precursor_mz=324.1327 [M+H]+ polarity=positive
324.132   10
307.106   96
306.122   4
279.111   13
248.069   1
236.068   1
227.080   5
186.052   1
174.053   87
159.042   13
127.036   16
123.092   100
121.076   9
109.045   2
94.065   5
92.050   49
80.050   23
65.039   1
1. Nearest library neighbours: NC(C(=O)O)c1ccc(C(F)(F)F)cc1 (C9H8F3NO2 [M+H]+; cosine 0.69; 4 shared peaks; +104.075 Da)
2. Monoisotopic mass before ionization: 323.1245
3. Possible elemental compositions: C11H22FN5OS2 (+1.4 ppm), C16H16F3N3O (+2.7 ppm), C10H21N5O5S (-2.8 ppm), C18H17N3O3 (-4.9 ppm), C12H23Cl2N5O (-7.9 ppm); 43 CHNOPSFCl formulas within 10 ppm
4. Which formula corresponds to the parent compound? C16H16F3N3O
5. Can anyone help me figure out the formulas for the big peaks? 307.106 C16H14F3N2O+, 174.053 C8H7F3N+, 123.092 C7H11N2+
6. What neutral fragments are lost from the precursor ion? H3N (ammonia) to 307.106
7. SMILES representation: CN(Cc1ccccn1)C(=O)C(N)c1cccc(C(F)(F)F)c1
8. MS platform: Bruker timsTOF Pro 2
9. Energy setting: 20/40/60 eV combined
